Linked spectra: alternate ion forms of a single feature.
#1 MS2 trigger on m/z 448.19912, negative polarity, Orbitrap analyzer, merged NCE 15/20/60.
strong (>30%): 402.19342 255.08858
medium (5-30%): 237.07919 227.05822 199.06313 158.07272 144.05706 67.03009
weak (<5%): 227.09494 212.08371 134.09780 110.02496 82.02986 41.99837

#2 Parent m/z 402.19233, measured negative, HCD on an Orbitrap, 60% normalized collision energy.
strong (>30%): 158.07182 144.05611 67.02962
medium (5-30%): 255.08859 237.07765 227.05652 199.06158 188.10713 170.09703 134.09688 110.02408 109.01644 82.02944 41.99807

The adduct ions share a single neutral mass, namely 403.2009 from 448.19912 as [M+HCOO]-, 403.1996 from 402.19233 as [M-H]-.
What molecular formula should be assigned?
C23H25N5O2
Note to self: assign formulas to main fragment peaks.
from the [M-H]- precursor, 199.06158 C10H7N4O-, 158.07182 C9H8N3-, 144.05611 C8H6N3-, 67.02962 C3H3N2-, 41.99807 CNO-
Annotated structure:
Cc1cc(C)c(N2CC(C(=O)NCc3ccnc(-n4ccnc4)c3)CC2=O)c(C)c1
